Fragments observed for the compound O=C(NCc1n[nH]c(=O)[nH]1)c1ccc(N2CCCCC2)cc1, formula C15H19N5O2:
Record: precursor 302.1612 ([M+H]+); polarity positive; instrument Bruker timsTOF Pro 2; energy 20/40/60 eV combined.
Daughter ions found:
189.111(53)
188.108(100) [C12H14NO+]
188.055(5)
144.078(6)
91.054(32)
CCS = 203.2
